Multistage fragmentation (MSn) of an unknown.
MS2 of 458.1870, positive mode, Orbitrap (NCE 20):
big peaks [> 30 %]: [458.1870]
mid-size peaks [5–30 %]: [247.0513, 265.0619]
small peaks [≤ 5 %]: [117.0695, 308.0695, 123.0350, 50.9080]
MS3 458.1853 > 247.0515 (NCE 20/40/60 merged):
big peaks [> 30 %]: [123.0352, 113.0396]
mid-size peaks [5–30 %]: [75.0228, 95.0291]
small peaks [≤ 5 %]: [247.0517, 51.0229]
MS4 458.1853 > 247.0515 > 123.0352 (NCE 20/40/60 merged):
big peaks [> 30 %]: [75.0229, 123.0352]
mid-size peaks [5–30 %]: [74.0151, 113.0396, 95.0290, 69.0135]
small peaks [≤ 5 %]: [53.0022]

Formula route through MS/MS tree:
C27H25FN3O3+ -(C15H17N)-> C12H8FN2O3+
Precursor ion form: [M+H]+. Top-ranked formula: C27H24FN3O3. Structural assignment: O=C(NCCC(c1ccccc1)c1ccccc1)c1nn(-c2ccc(F)cc2)c(=O)cc1OC.
